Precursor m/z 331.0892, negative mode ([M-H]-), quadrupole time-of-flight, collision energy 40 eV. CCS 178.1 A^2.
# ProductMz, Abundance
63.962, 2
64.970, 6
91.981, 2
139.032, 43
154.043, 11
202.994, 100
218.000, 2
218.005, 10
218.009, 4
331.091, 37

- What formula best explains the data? C14H21ClN2O3S
- Give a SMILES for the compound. Cc1cc(S(=O)(=O)NCCN2CCOCC2)c(C)cc1Cl
